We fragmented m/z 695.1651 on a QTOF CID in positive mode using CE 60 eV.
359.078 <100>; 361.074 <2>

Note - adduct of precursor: [2M+Na]+. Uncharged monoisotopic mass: 336.0877. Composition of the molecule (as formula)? C16H17ClN2O4. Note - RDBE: 9.
